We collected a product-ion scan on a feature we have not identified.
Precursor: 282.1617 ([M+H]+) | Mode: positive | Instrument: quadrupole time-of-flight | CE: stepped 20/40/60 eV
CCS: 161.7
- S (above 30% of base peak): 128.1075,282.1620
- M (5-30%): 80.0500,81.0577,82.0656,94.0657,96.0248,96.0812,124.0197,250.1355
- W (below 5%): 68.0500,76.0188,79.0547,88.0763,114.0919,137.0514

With [M+H]+ as the ion type, we get M = 282.1617 - 1.0073 = 281.1544.
12 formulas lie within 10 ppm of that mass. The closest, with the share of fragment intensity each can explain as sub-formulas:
C15H24NO2P -0.1 ppm, 75%
C14H20FN3O2 +1.7 ppm, 100%
C17H19N3O +5.7 ppm, 81%
m/z 96.0248: C5H3FN+ (C14H20FN3O2); unassigned (C17H19N3O).
Most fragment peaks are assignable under C14H20FN3O2, so it is kept (+1.7 ppm, RDBE 6).
With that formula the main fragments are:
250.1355 C13H17FN3O+, loss of methanol (CH4O)
128.1075 C7H14NO+, loss of C7H7FN2O
124.0197 C6H3FNO+, loss of C8H18N2O
96.0812 C6H10N+, loss of C8H11FN2O2
94.0657 C6H8N+, loss of C8H13FN2O2
Output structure COC1CC(CN(C)C(=O)c2ccncc2F)N(C)C1, formula C14H20FN3O2.
